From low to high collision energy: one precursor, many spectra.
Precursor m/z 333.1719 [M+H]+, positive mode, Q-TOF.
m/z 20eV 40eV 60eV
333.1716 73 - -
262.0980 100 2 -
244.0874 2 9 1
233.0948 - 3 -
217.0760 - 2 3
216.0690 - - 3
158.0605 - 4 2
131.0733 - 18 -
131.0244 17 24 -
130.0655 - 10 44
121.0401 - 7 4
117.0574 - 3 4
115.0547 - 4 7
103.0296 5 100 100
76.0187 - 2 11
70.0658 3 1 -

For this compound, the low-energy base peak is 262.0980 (C16H12N3O+) and the high-energy base peak is 103.0296 (C6H3N2+).
{"fragments": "262.0980 C16H12N3O+, 131.0733 C9H9N+, 131.0244 C7H3N2O+, 130.0655 C9H8N+, 103.0296 C6H3N2+, 76.0187 C5H2N+", "formula": "C20H20N4O", "smiles": "N#Cc1ccc(C(=O)N2CCc3c(CN4CCCC4)cccc32)nc1"}
